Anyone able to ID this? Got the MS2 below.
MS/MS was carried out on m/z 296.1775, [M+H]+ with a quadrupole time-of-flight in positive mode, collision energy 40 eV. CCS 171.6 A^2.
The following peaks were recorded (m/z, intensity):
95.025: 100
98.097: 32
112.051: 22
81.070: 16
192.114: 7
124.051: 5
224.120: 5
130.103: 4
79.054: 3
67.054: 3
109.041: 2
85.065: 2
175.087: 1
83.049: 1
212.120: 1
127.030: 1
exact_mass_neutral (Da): 295.1696
m/z 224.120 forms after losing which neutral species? C4H8O
What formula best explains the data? C15H22FN3O2
RDBE: 6
Does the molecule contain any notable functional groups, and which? amide; pyrazole
SMILES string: C1(n2nccc2C(=O)NC2CCCCC2F)CCOCC1
